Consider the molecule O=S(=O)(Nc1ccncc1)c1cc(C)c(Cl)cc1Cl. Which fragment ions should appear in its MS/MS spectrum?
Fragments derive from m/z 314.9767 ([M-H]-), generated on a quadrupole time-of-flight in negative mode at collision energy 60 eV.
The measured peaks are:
65.0143  54;
91.0301  97;
92.0385  429;
93.0462  1000;
178.0527  42;
179.0626  79
